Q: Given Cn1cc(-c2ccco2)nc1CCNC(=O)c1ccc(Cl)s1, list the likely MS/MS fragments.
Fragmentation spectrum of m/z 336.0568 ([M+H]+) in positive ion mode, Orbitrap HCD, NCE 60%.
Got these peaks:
175.087:100[C10H11N2O+] 162.079:3 147.092:51[C9H11N2+] 146.084:22[C9H10N2+] 144.951:26[C5H2ClOS+] 122.060:6 106.065:3 94.065:54[C6H8N+]
